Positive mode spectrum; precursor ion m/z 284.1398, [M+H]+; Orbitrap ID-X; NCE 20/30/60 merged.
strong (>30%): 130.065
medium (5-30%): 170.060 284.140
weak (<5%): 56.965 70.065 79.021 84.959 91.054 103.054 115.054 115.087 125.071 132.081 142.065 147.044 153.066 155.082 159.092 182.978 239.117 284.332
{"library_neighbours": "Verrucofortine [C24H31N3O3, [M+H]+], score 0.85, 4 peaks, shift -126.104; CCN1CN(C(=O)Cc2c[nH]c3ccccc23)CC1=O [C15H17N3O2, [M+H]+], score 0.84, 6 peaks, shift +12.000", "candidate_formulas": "C9H17N9S (-0.8 ppm), C7H19FN7O2P (+1.2 ppm), C16H17N3O2 (+1.6 ppm), C13H21ClF3N (+3.7 ppm); 12 CHNOPSFCl formulas within 5 ppm", "formula": "C16H17N3O2", "class": "Organic acids and derivatives > Carboxylic acids and derivatives > Amino acids, peptides, and analogues", "groups": "lactam; benzene ring; indole; piperazine; pyrrolidine", "smiles": "O=C1C(Cc2c[nH]c3ccccc23)NC(=O)C2CCCN12", "main_family": "Trichocomaceae"}
